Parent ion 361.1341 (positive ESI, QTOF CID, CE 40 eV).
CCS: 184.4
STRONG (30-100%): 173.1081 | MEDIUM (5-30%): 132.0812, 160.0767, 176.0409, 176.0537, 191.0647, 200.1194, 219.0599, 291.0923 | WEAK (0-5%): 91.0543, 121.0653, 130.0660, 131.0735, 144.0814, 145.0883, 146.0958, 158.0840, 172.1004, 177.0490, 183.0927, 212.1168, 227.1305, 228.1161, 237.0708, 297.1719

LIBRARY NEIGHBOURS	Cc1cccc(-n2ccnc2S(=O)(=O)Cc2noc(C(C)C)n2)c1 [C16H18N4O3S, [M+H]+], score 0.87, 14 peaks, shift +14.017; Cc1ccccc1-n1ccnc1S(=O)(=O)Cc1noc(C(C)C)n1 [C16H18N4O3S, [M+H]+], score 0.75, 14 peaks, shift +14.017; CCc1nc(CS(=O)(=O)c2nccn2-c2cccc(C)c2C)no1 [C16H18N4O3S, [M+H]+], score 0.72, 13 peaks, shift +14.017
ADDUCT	[M+H]+
FORMULA	C17H20N4O3S
SMILES	CCCc1nc(CS(=O)(=O)c2nccn2-c2cc(C)cc(C)c2)no1
